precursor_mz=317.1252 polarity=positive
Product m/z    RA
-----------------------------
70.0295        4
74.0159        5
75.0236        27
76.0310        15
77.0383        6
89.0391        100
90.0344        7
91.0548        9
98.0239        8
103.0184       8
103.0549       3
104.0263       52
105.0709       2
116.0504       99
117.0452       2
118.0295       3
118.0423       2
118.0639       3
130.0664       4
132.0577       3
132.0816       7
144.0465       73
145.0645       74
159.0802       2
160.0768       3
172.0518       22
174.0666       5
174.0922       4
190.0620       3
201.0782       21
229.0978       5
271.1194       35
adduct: [M+H]+
neutral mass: 316.1172
formula: C15H16N4O4
fragments: 145.0645 C10H9O+; 116.0504 C8H6N+; 89.0391 C7H5+
groups: carboxylic acid, amide, alcohol, benzene ring, piperidine
smiles: O=C(c1ccc(-n2ccnn2)cc1)N1CCC(O)(C(=O)O)CC1
instrument: Bruker timsTOF Pro 2
collision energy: 60 eV
ccs: 186.2
